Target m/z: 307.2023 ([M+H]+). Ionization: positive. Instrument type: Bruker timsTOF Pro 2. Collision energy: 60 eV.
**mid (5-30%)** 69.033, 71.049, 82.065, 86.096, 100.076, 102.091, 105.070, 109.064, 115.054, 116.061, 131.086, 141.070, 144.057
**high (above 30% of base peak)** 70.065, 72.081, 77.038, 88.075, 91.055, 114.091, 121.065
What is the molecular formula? C17H26N2O3. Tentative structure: Cc1ccccc1OCCCC(=O)NCC1CN(C)CCO1.
